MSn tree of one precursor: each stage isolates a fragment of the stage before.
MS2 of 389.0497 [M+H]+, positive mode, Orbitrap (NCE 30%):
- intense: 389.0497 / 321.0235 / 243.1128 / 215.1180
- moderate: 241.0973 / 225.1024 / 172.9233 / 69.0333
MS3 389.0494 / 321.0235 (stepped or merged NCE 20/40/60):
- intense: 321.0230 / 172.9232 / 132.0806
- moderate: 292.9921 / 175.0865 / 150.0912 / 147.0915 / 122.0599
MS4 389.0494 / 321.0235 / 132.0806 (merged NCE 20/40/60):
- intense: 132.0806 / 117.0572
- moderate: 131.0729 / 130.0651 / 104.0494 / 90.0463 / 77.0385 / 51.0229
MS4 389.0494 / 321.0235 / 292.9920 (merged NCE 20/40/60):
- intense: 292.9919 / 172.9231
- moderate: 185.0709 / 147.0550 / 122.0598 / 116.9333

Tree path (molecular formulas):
C18H18BrN2O3+, minus C4H4O gives C14H14BrN2O2+, minus C5H4BrNO2 gives C9H10N+
C18H18BrN2O3+, minus C4H4O gives C14H14BrN2O2+, minus C2H4 gives C12H10BrN2O2+
1. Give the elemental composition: C18H17BrN2O3
2. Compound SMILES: c12ccc(NC(=O)c3ccc(Br)o3)cc1N(C(=O)C1CC1)CCC2
